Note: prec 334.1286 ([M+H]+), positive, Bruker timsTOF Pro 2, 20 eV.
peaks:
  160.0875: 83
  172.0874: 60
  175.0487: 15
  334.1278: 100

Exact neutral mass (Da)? 333.1201. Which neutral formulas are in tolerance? C13H16ClN9 (-1.2 ppm), C13H23F4NS2 (+1.6 ppm), C10H25ClFN5S2 (-3.2 ppm), C16H14F3N5 (+3.6 ppm), C18H15N5O2 (-3.8 ppm); 59 CHNOPSFCl formulas within 10 ppm. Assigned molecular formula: C16H14F3N5. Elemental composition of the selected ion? C16H15F3N5+. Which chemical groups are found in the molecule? pyridine; pyrazole; trifluoromethyl. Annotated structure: Cn1cc(CNc2cc(C(F)(F)F)ccn2)c(-c2ccncc2)n1.
